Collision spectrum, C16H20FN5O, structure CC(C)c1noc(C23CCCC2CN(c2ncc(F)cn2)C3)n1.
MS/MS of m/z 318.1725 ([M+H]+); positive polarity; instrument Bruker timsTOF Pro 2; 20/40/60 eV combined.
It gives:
质荷比;相对强度;归属
77.0396;3;
79.0553;3;
81.0708;7;C6H9+
91.0549;3;
93.0707;3;
97.0205;3;C4H2FN2+
114.0469;6;C4H5FN3+
126.0470;35;C5H5FN3+
140.0627;5;C6H7FN3+
164.0626;3;C8H7FN3+
206.1097;57;C11H13FN3+
318.1741;100;C16H21FN5O+
